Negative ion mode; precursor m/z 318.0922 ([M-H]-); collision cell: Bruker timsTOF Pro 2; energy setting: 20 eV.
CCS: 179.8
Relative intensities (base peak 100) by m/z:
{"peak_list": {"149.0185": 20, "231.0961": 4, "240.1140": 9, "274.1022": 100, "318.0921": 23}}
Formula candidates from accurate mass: C7H19ClFN7O2S (+0.4 ppm), C15H17N3O3S (+1.3 ppm), C12H15F6NO2 (-3.8 ppm), C14H22ClNO3S (-4.4 ppm), C8H20ClFN5O3P (+5.8 ppm); 59 CHNOPSFCl formulas within 10 ppm. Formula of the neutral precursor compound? C15H17N3O3S. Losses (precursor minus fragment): CO2 (carbon dioxide) to 274.1022. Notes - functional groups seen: carboxylic acid, amide, piperidine, thiophene, pyrazole. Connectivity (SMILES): CC1CCN(C(=O)c2ccc(-c3cc[nH]n3)s2)C(C(=O)O)C1.
